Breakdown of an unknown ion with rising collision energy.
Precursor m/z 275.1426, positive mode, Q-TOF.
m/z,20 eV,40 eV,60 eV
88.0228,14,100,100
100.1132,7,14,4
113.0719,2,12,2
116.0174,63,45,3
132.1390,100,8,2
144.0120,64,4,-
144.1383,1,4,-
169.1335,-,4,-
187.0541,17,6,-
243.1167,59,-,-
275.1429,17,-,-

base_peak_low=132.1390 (C7H18NO+); base_peak_high=88.0228 (C3H6NS+)
1. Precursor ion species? [M+H]+
2. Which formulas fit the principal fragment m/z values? 243.1167 C11H19N2O2S+; 187.0541 C7H11N2O2S+; 144.0120 C5H6NO2S+; 132.1390 C7H18NO+; 116.0174 C4H6NOS+; 113.0719 C5H9N2O+; 100.1132 C6H14N+; 88.0228 C3H6NS+
3. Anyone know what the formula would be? C12H22N2O3S
4. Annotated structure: S1CC(=O)N(CC(=O)N(CCOC)CC(C)C)C1
